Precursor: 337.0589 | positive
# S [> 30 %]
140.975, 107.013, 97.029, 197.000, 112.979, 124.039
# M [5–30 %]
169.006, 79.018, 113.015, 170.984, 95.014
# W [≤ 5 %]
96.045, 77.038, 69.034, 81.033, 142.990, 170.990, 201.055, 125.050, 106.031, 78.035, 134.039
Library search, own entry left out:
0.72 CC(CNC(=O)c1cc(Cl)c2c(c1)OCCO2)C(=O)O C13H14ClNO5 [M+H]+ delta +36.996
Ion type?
[M+H]+
What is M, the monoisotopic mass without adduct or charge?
336.0513
Formula:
C15H13ClN2O5
Assigned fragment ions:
197.000 C9H6ClO3+; 169.006 C8H6ClO2+; 140.975 C6H2ClO2+; 124.039 C6H6NO2+; 112.979 C5H2ClO+; 107.013 C6H3O2+; 97.029 C5H5O2+; 79.018 C5H3O+
Proposed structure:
c1(C(=O)NCc2cc(C(N)=O)co2)cc(Cl)c2c(c1)OCCO2
Instrument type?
Bruker timsTOF Pro 2
Which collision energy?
60 eV
Collision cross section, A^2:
183.2
